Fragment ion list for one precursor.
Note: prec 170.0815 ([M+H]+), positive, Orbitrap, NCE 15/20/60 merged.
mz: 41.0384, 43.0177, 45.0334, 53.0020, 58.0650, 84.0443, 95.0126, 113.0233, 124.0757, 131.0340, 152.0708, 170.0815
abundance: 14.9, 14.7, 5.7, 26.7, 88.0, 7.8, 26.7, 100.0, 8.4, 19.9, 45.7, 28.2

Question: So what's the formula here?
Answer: C8H11NO3
Question: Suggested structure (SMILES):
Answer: O=C(O)C1(C(=O)NC2CC2)CC1
